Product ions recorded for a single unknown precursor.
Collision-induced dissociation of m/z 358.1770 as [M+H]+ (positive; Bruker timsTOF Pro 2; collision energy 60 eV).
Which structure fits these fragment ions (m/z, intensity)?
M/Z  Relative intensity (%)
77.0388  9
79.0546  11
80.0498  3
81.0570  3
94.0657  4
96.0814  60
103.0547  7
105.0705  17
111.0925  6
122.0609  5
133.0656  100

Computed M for [M+H]+: 358.1770 - 1.0073 = 357.1697
53 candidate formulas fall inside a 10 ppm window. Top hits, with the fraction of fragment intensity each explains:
C12H23N9O2S +0.5 ppm, 99%
C16H24FN3O5 -0.8 ppm, 99%
C19H23N3O4 +2.4 ppm, 99%
C17H20FN7O -4.5 ppm, 99%
C14H24ClN7O2 +4.8 ppm, 99%
Parsimony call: C19H23N3O4 (+2.4 ppm, RDBE 10) beats C12H23N9O2S, which covers the fragments equally but needs more heteroatom kinds.
Breaking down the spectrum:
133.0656 C9H9O+, loss of C10H15N3O3
105.0705 C8H9+, loss of C11H15N3O4
96.0814 C6H10N+, loss of C13H14N2O4
79.0546 C6H7+, loss of C13H17N3O4
77.0388 C6H5+, loss of C13H19N3O4; phenyl
Assign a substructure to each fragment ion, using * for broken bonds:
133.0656 *Cc1ccc2c(c1)CCO2
It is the C19H23N3O4 compound drawn as Cc1noc(CC2(O)CCCN(C(=O)Cc3ccc4c(c3)CCO4)C2)n1.
